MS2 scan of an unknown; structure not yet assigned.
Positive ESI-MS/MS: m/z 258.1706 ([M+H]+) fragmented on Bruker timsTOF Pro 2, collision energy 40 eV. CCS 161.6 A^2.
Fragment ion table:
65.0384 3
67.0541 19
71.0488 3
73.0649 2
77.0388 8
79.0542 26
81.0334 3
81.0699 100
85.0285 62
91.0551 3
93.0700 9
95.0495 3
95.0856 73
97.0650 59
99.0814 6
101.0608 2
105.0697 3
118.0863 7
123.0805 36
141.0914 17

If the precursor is [M+H]+, then M = 258.1706 - 1.0073 = 257.1633 Da.
Within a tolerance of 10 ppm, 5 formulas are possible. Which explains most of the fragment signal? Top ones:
C13H23NO4 +2.4 ppm, 97%
C14H19N5 -2.8 ppm, 56%
C11H20FN5O -7.3 ppm, 80%
C14H24FNS +7.7 ppm, 55%
C13H24ClN3 -9.9 ppm, 52%
C13H23NO4 explains m/z 101.0608 as C5H9O2+, a fragment for which C11H20FN5O has no subformula.
The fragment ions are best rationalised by C13H23NO4 (delta +2.4 ppm, RDBE 3).
Key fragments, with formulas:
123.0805 C8H11O+, loss of C5H13NO3
97.0650 C6H9O+, loss of C7H15NO3
95.0856 C7H11+, loss of C6H13NO4
85.0285 C4H5O2+, loss of C9H19NO2
81.0699 C6H9+, loss of C7H15NO4
Which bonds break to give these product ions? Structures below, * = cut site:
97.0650 *CC1CCCCO1
Formula C13H23NO4 - structure C1(CCC(=O)NC(C)(C)C(=O)OC)CCCCO1.
